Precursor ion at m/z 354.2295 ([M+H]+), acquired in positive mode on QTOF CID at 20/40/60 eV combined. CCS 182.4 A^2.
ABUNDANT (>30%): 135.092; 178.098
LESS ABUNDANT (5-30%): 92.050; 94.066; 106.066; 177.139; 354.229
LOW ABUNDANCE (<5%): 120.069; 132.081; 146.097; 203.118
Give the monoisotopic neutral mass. 353.2216. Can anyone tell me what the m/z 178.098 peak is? C9H12N3O+. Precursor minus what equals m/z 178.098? C11H16N2. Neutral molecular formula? C20H27N5O. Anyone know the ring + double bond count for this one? 10. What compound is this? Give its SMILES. CN(C)c1cccc(CNC(=O)N2CCC(Cc3cccnc3)CC2)n1. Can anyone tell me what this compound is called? N-{[6-(dimethylamino)pyridin-2-yl]methyl}-4-[(pyridin-3-yl)methyl]piperidine-1-carboxamide.
